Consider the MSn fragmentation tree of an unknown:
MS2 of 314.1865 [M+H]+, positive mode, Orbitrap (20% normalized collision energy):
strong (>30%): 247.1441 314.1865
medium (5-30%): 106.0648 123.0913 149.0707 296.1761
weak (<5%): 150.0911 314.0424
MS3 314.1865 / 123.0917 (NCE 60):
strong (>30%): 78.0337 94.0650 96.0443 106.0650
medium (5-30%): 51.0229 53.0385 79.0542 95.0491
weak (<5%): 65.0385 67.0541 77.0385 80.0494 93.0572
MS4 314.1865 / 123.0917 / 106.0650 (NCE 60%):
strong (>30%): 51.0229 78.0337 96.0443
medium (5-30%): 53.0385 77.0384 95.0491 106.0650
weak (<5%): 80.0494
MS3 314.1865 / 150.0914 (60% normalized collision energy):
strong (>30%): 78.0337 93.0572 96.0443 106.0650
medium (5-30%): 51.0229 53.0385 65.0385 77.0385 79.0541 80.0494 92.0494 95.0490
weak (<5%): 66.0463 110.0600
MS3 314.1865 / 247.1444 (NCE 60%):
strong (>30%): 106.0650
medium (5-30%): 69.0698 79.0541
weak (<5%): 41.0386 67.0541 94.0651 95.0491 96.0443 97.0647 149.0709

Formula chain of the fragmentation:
C18H24N3O2+, minus C11H13NO2 gives C7H11N2+, minus H3N gives C7H8N+
C18H24N3O2+, minus C9H12N2O gives C9H12NO+
C18H24N3O2+, minus C4H5N gives C14H19N2O2+
Suggest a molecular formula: C18H23N3O2. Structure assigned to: EiM08-39196. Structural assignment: C(Cc1ccccn1)NC(=O)CC1(n2cccc2)CCOCC1.
